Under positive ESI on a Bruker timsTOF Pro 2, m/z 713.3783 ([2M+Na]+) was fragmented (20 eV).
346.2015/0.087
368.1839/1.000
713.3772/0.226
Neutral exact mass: 345.1940
Formula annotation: C20H27NO4
Which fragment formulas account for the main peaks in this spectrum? 368.1839 C20H27NNaO4+
